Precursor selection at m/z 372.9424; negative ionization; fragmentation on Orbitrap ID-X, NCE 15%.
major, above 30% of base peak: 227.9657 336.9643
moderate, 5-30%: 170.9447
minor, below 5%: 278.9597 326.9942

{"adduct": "[M+Cl]-", "neutral_mass": "337.9725", "formula": "C13H11BrN2O2S", "fragments": "336.9643 C13H10BrN2O2S-, 227.9657 C8H7BrNO2-, 170.9447 C6H4BrO-", "smiles": "O=C(COc1cccc(Br)c1)NN=Cc1cccs1", "name": "2-(3-bromophenoxy)-N'-(2-thienylmethylene)acetohydrazide"}
